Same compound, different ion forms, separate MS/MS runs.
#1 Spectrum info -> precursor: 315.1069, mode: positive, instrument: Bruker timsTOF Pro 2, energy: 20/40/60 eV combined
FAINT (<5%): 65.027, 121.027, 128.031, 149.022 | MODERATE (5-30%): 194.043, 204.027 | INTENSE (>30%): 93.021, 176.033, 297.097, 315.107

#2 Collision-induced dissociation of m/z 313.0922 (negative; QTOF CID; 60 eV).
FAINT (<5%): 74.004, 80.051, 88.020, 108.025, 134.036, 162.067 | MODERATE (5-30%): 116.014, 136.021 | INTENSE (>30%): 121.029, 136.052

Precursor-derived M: 314.0996 from 315.1069 as [M+H]+, 314.0995 from 313.0922 as [M-H]-.
Formula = C13H13F3N4O2
Fragments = from the [M-H]- precursor, 136.052 C6H6N3O-; 136.021 C7H3FNO-; 121.029 C7H5O2-; 116.014 C7H2NO-; 88.020 C6H2N-
Smiles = CCc1cc(NC(=O)c2cccc(OCC(F)(F)F)n2)[nH]n1
Name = N-(3-ethyl-1H-pyrazol-5-yl)-6-(2,2,2-trifluoroethoxy)pyridine-2-carboxamide
